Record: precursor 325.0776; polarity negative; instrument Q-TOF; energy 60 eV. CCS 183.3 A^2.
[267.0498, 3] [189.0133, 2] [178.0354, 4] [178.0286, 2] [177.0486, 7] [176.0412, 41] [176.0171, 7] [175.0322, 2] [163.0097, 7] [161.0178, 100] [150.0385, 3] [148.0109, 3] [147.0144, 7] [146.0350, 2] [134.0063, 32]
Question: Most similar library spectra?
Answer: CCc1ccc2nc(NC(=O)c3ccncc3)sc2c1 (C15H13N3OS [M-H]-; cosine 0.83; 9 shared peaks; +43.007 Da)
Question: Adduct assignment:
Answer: [M-H]-
Question: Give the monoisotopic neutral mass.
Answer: 326.0837
Question: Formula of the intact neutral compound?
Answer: C16H14N4O2S
Question: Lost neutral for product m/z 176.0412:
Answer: C7H5N2O2
Question: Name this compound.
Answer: N2-(6-ethyl-1,3-benzothiazol-2-yl)pyridine-2,5-dicarboxamide
Question: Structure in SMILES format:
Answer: c1(C(=O)Nc2nc3ccc(CC)cc3s2)ccc(C(N)=O)cn1
